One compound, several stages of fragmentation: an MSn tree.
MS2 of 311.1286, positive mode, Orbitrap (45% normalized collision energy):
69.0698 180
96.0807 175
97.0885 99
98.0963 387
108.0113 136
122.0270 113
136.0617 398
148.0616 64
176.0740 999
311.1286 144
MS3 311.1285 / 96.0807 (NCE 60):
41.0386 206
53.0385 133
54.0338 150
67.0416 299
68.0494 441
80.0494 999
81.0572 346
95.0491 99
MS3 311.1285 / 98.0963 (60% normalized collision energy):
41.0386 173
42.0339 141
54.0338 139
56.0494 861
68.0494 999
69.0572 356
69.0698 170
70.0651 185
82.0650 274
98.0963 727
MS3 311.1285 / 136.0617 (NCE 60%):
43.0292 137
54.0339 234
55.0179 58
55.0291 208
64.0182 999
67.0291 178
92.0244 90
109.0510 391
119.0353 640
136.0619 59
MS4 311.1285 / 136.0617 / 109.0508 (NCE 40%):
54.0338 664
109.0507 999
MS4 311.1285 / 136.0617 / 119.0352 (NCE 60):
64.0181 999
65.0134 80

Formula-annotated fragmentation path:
C12H19N6O2S+, minus C6H9N5O2S gives C6H10N+
C12H19N6O2S+, minus C6H7N5O2S gives C6H12N+
C12H19N6O2S+, minus C7H13NO2S gives C5H6N5+, minus CHN gives C4H5N4+
C12H19N6O2S+, minus C7H13NO2S gives C5H6N5+, minus H3N gives C5H3N4+
Which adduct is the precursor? [M+H]+
What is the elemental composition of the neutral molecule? C12H18N6O2S
Translate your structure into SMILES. CS(=O)(=O)N1CCC(CNc2ncnc3[nH]ncc23)CC1
What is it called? N-[(1-methanesulfonylpiperidin-4-yl)methyl]-1H-pyrazolo[3,4-d]pyrimidin-4-amine
